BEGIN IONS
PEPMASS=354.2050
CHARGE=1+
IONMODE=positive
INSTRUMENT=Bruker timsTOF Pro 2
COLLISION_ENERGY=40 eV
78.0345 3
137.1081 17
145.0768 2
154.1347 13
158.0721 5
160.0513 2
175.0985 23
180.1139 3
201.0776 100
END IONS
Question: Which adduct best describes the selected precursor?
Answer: [M+Na]+
Question: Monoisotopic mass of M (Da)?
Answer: 331.2172
Question: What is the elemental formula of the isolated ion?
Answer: C18H26FN5Na+
Question: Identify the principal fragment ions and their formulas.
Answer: 201.0776 C10H11FN2Na+
Question: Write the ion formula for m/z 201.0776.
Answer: C10H11FN2Na+
Question: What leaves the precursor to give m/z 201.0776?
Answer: C8H15N3
Question: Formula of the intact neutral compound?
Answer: C18H26FN5
Question: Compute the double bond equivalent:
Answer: 8
Question: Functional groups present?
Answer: secondary amine, tertiary amine, benzene ring, piperazine, imidazole, aryl fluoride
Question: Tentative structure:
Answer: CC(CNC(c1ccc(F)cc1)c1ncc[nH]1)N1CCN(C)CC1
